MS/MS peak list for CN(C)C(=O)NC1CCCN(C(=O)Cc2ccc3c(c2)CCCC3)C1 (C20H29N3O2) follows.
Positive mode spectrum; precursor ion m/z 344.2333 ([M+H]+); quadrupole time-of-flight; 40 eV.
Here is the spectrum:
strong (>30%): 127.087 [C6H11N2O+] 145.101 [C11H13+]
medium (5-30%): 84.082 [C5H10N+] 299.176 [C18H23N2O2+]
weak (<5%): 72.045 [C3H6NO+] 117.070 [C9H9+]
